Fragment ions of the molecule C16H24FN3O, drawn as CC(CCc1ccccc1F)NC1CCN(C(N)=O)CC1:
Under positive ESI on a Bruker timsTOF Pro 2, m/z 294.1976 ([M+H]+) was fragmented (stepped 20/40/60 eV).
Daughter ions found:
LARGE: 84.0816 [C5H10N+], 109.0455 [C7H6F+], 127.0873 [C6H11N2O+], 294.1985 [C16H25FN3O+] | MEDIUM: 99.0561 [C4H7N2O+], 110.0608 [C6H8NO+], 168.1189 [C10H15FN+], 277.1719 [C16H22FN2O+] | SMALL: 67.0552 [C5H7+], 82.0659 [C5H8N+], 83.0301, 249.1405 [C14H18FN2O+]
Ion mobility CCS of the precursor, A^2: 163.8
